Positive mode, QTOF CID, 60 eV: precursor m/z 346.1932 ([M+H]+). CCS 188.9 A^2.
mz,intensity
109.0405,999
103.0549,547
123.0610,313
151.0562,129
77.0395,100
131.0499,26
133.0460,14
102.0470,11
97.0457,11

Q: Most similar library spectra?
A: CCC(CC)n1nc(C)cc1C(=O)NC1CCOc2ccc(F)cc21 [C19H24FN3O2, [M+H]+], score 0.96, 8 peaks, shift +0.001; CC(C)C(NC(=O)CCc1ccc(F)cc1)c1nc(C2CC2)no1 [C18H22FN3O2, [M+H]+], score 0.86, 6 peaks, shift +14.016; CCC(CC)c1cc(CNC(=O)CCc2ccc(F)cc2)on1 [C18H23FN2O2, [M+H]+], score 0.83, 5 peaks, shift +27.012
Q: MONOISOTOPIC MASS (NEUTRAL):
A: 345.1853
Q: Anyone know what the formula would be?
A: C19H24FN3O2
Q: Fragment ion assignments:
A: 151.0562 C9H8FO+, 123.0610 C8H8F+
Q: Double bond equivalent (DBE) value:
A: 9
Q: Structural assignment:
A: CCC(CC)n1nc(C)cc1C(=O)NC1CCOc2c(F)cccc21
Q: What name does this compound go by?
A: N-(8-fluoro-3,4-dihydro-2H-1-benzopyran-4-yl)-3-methyl-1-(pentan-3-yl)-1H-pyrazole-5-carboxamide
